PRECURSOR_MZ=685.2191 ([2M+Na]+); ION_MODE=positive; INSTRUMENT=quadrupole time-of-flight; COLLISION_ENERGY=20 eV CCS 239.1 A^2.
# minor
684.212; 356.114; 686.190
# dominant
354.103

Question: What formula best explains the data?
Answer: C14H16F3N3O3
Question: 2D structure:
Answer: CN1CC(NC(=O)NCc2cc(F)ccc2OC(F)F)CC1=O
